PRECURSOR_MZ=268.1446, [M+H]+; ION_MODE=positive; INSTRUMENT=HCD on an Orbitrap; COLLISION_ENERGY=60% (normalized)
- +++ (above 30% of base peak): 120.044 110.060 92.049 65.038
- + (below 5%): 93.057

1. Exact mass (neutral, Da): 267.1372
2. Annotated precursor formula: C16H18N3O+
3. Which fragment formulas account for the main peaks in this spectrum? 120.044 C7H6NO+; 92.049 C6H6N+
4. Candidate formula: C16H17N3O
5. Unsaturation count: 10
6. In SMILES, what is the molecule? Cc1cncc(C(=O)NC2Cc3ccccc3C2N)c1
7. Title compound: N-[(1R,2R)-1-amino-2,3-dihydro-1H-inden-2-yl]-5-methylpyridine-3-carboxamide
